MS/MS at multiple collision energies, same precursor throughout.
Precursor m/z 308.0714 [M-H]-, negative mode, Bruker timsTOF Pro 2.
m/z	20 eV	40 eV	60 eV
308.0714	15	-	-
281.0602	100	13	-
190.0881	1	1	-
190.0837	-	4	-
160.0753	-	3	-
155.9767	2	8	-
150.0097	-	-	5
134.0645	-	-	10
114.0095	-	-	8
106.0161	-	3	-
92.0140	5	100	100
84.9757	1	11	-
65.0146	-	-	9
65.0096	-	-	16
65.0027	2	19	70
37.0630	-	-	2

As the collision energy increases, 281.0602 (C12H13N2O4S-) gives way to 92.0140 (C5H2NO-) as the dominant ion.
1. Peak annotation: 281.0602 C12H13N2O4S-, 134.0645 C5H12NOS-, 92.0140 C5H2NO-, 84.9757 C3HOS-, 65.0027 C4HO-
2. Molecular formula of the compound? C13H15N3O4S
3. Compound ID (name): 5-[(3-oxo-decahydroquinoxalin-1-yl)sulfonyl]furan-2-carbonitrile
4. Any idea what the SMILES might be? O=C1CN(S(=O)(=O)c2ccc(C#N)o2)C2CCCCC2N1
